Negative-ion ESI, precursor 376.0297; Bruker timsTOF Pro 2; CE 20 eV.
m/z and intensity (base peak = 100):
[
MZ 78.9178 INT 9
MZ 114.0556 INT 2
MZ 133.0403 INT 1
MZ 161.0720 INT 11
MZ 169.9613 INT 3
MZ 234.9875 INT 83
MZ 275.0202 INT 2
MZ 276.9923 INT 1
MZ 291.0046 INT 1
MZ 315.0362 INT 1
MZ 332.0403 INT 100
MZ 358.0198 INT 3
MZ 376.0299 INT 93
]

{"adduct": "[M-H]-", "neutral_mass": "377.0375", "precursor_ion": "C16H15BrN3O3-", "fragments": "332.0403 C15H15BrN3O-, 234.9875 C10H8BrN2-, 161.0720 C9H9N2O-, 78.9178 Br-", "neutral_losses": "CO2 (carbon dioxide) to 332.0403", "diagnostic_ions": "78.9178 = bromide", "formula": "C16H16BrN3O3", "rdbe": "10", "groups": "carboxylic acid, amide, benzene ring, pyrazole, aryl bromide", "smiles": "Cc1c(C(=O)N(CC(=O)O)C2CC2)cnn1-c1ccc(Br)cc1", "name": "2-{1-[1-(4-bromophenyl)-5-methyl-1H-pyrazol-4-yl]-N-cyclopropylformamido}acetic acid"}
